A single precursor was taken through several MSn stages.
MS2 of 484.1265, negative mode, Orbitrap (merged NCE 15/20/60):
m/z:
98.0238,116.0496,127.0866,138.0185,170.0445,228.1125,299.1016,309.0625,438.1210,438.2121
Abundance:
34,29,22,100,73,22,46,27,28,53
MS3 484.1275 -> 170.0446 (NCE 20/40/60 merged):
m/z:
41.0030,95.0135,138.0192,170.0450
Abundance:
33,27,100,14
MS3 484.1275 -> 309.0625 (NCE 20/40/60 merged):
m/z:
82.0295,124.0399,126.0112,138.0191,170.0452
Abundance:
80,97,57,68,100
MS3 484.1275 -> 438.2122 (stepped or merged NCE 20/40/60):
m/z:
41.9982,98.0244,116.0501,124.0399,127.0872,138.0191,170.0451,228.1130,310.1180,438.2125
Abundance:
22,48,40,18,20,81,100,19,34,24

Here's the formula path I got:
C24H23ClN3O6- -(C17H15ClN2O2)-> C7H8NO4-
C24H23ClN3O6- -(C10H9NO2)-> C14H14ClN2O4-
Ionized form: [M+HCOO]-
Deduce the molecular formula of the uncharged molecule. C23H22ClN3O4
Class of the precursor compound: Hybrid peptides
Assigned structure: COC(=O)C(Cc1c[nH]c2ccccc12)NC(=O)C1CC(=O)N(c2ccccc2Cl)C1
